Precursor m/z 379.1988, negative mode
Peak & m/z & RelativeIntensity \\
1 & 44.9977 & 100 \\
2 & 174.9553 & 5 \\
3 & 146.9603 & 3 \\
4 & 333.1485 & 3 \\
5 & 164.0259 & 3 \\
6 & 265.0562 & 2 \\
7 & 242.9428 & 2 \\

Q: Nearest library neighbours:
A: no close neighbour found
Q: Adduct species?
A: [M+HCOO]-
Q: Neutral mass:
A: 334.2005
Q: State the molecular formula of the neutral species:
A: C17H26N4O3
Q: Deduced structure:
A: O=C(c1cn(C2CCC2O)nn1)N1CCC(OC2CCCC2)CC1
Q: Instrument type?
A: Orbitrap ID-X
Q: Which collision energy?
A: stepped or merged NCE 15/20/60
